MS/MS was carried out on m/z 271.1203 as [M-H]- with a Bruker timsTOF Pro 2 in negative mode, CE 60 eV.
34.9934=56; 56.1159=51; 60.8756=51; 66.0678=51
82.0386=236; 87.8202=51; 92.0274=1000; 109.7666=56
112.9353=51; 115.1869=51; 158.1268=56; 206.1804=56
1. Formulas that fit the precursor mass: C14H16N4O2 (+0.9 ppm), C12H21N2O3P (-5.2 ppm), C7H21N4O5P (+9.6 ppm); 21 CHNOPSFCl formulas within 10 ppm
2. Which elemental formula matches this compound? C14H16N4O2
3. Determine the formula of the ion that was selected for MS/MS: C14H15N4O2-
4. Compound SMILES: COc1cccc(C(=O)NC2CCc3ncnn3C2)c1
